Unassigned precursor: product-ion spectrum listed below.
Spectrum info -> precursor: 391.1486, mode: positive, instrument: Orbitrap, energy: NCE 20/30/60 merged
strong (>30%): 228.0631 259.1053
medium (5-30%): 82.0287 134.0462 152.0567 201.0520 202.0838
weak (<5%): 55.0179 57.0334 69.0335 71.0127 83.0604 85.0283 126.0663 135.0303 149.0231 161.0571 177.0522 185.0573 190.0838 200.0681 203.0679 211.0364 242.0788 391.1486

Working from [M+H]+: M = 391.1486 - 1.0073 = 390.1413 Da.
A 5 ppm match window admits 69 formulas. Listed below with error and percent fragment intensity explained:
C18H17F3N6O -0.7 ppm, 97%
C13H23N6O6P -0.9 ppm, 96%
C15H18N8O5 +3.4 ppm, 100%
m/z 85.0283 fits C4H5O2+ from C15H18N8O5 but has no sub-formula in C18H17F3N6O.
Note: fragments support C15H18N8O5 best. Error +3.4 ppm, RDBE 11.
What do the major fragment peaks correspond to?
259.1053 C10H11N8O+, loss of an anhydropentose (C5H8O4)
242.0788 C10H8N7O+, loss of C5H11NO4
228.0631 C9H6N7O+, loss of C6H13NO4
202.0838 C8H8N7+, loss of C7H11NO5
134.0462 C5H4N5+, loss of C10H15N3O5
57.0334 C3H5O+, loss of C12H14N8O4
Explained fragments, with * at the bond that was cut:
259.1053 *n1cnc2c(N)nc(-n3cc(C(=O)NC)cn3)nc21
242.0788 *c1nc(-n2cc(C(=O)NC)cn2)nc2c1ncn2*
228.0631 *C(=O)c1cnn(-c2nc(N)c3ncn(*)c3n2)c1
202.0838 *c1cnn(-c2nc(N)c3ncn(*)c3n2)c1
Chemotaxonomic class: Purine nucleosides
Identification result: Regadenoson (C15H18N8O5) with SMILES CNC(=O)c1cnn(-c2nc(N)c3ncn(C4OC(CO)C(O)C4O)c3n2)c1.
